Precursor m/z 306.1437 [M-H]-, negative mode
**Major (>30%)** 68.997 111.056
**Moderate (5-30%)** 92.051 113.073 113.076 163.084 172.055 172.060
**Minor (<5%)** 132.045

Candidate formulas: C13H20F3N3O2 (+0.7 ppm), C15H24ClF2NO (-1.5 ppm), C13H23F2N3OS (-6.6 ppm); 21 CHNOPSFCl formulas within 10 ppm. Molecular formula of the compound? C13H20F3N3O2. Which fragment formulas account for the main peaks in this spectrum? 113.076 C7H10F-, 113.073 C5H9N2O-, 111.056 C5H7N2O-, 68.997 CF3-. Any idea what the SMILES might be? CN1CCN(C(=O)NC(C2CCCC2)C(F)(F)F)CC1=O. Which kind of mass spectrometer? Bruker timsTOF Pro 2. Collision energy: 40 eV. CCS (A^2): 166.5.
